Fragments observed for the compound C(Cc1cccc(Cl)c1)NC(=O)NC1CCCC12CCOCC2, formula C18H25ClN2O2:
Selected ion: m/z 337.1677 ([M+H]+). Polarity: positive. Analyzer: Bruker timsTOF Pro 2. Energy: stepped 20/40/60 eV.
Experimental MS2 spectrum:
BIG PEAKS, >30%: 95.0859 [C7H11+]; 103.0546 [C8H7+]; 139.0312 [C8H8Cl+]; 156.0579 [C8H11ClN+] | MID-SIZE PEAKS, 5-30%: 77.0391 [C6H5+]; 79.0546 [C6H7+]; 93.0702 [C7H9+]; 121.1014 [C9H13+]; 139.1121 [C9H15O+]; 156.1386 [C9H18NO+]; 182.1182 [C10H16NO2+]; 337.1681 [C18H26ClN2O2+] | SMALL PEAKS, <5%: 199.0638 [C9H12ClN2O+]
